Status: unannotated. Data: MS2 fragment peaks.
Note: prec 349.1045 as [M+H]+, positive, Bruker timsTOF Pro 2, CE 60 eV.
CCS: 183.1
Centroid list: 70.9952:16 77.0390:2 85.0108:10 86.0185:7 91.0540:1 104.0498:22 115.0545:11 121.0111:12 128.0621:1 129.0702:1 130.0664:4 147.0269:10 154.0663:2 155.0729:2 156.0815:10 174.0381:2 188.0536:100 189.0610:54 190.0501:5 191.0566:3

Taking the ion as [M+H]+, the neutral mass is 349.1045 - 1.0073 = 348.0972 Da.
formula_candidates=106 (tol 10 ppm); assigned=C17H20N2O2S2; error=+1.7 ppm; rdbe=9
Explaining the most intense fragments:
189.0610 C11H11NS+, loss of C6H10NO2S
188.0536 C11H10NS+, loss of C6H11NO2S
86.0185 C4H6S+, loss of C13H15N2O2S
85.0108 C4H5S+, loss of C13H16N2O2S
70.9952 C3H3S+, loss of C14H18N2O2S
Substructures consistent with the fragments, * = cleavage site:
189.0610 *Cc1sc(-c2ccccc2)nc1C
188.0536 *Cc1sc(-c2ccccc2)nc1C
Hence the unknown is Cc1nc(-c2ccccc2)sc1CS(=O)(=O)CCC(C)(C)C#N, corresponding to C17H20N2O2S2.
